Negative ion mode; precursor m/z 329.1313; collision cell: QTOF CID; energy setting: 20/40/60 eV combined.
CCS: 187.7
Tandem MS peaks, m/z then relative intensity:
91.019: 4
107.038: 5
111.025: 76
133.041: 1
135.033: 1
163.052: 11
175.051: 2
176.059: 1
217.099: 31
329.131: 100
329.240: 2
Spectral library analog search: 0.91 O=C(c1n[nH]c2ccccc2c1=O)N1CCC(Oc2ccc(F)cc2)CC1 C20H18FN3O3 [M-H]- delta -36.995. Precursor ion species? [M-H]-. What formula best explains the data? C18H19FN2O3. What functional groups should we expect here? amide; benzene ring; pyridine; piperidine; aryl fluoride. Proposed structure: Cc1cc(=O)[nH]cc1C(=O)N1CCC(Oc2ccccc2F)CC1.
